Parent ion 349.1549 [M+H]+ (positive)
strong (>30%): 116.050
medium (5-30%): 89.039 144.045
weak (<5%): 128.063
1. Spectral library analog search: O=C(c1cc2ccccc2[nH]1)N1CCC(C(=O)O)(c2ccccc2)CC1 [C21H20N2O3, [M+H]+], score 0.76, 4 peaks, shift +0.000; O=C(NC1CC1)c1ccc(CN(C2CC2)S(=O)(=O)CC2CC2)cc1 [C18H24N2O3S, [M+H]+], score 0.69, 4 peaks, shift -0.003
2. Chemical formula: C21H20N2O3
3. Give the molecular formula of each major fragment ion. 144.045 C9H6NO+, 116.050 C8H6N+, 89.039 C7H5+
4. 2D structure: c1c[nH]c2c(C(=O)N3CCC(C(=O)O)(c4ccccc4)CC3)cccc12
5. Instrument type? Bruker timsTOF Pro 2
6. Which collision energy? 60 eV
7. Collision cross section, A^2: 182.6
